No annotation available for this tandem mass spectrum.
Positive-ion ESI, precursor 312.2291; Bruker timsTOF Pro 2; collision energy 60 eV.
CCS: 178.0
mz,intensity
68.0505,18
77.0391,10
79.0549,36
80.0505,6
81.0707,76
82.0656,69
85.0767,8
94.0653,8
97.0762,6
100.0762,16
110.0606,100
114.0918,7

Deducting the [M+H]+ adduct from the precursor gives 312.2291 - 1.0073 = 311.2218 Da.
Got 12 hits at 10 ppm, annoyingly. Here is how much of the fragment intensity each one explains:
C16H29N3O3 +3.0 ppm, 93%
C14H26FN7 -5.0 ppm, 59%
C10H30N7O2P +6.3 ppm, 10%
C9H26FN9O2 +7.9 ppm, 10%
C21H29NO -9.9 ppm, 89%
Alternative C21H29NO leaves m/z 85.0767 unexplained; C16H29N3O3 annotates it as C4H9N2+.
Best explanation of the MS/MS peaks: C16H29N3O3 (+3.0 ppm, RDBE 4).
Can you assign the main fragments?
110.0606 C6H8NO+, loss of C10H22N2O2
82.0656 C5H8N+, loss of C11H22N2O3
81.0707 C6H9+, loss of C10H21N3O3
79.0549 C6H7+, loss of C10H23N3O3
68.0505 C4H6N+, loss of C12H24N2O3
Structure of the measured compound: 1-[2-(morpholin-4-yl)ethyl]-4-[(oxepan-4-yl)amino]pyrrolidin-2-one, C16H29N3O3, O=C1CC(NC2CCCOCC2)CN1CCN1CCOCC1.
